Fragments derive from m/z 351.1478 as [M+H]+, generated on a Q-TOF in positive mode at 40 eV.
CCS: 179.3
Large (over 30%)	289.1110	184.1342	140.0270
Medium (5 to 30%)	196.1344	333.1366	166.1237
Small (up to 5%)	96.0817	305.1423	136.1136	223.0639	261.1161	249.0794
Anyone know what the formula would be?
C18H23ClN2O3
In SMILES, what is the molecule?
O=C(O)CCC1CCCN(C2CCN(c3ccccc3Cl)C2=O)C1
